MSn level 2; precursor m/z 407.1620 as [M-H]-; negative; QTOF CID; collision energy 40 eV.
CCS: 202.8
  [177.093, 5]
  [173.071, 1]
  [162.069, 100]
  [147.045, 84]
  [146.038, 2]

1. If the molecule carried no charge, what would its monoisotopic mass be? 408.1685
2. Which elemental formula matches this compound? C23H24N2O5
3. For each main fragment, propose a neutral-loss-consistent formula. 177.093 C11H13O2-, 162.069 C10H10O2-, 147.045 C9H7O2-
4. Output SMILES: C(C(=O)O)C1c2cc(OC)c(OC)cc2CCN1C(=O)c1cccc2c1ccn2C
5. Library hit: 2-[6,7-dimethoxy-2-(1-methyl-1H-indole-4-carbonyl)-1,2,3,4-tetrahydroisoquinolin-1-yl]acetic acid
